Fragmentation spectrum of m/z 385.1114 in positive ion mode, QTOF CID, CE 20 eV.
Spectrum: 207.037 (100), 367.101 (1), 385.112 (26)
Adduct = [M+H]+
Formula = C19H14F2N4O3
Name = 1-(2,4-difluorophenyl)-N-(2-methyl-3-oxo-3,4-dihydro-2H-1,4-benzoxazin-6-yl)-1H-pyrazole-3-carboxamide
Smiles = c1cc(NC(=O)c2ccn(-c3ccc(F)cc3F)n2)cc2c1OC(C)C(=O)N2
